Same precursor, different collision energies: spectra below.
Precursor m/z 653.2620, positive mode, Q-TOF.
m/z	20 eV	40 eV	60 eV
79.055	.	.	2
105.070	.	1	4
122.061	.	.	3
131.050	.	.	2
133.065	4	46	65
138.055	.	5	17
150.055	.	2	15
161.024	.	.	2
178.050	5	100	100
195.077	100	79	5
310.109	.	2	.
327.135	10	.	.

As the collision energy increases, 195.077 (C9H11N2O3+) gives way to 178.050 (C9H8NO3+) as the dominant ion.
{"adduct": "[2M+H]+", "fragments": "195.077 C9H11N2O3+; 178.050 C9H8NO3+; 150.055 C8H8NO2+; 138.055 C7H8NO2+; 133.065 C9H9O+", "formula": "C18H18N2O4", "smiles": "NC(=O)c1cccc(OCC(=O)NC2CCc3c(O)cccc32)c1"}
